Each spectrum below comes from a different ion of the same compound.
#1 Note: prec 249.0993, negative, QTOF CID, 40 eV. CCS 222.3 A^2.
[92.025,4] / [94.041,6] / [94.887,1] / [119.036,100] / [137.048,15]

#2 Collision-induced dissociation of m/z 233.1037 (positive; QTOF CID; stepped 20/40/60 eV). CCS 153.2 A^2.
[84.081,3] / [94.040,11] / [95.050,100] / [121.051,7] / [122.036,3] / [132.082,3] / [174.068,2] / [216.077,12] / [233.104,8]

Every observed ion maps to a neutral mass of 250.1066 from 249.0993 as [M-H]-; 250.1070 from 233.1037 as [M+H-H2O]+.
What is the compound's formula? C11H14N4O3. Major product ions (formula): from the [M+H-H2O]+ precursor, 216.077 C11H10N3O2+, 121.051 C5H5N4+, 95.050 C6H7O+, 94.040 C4H4N3+. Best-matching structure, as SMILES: C(=O)(O)C1CCCC1NC(=O)c1nccnc1N.
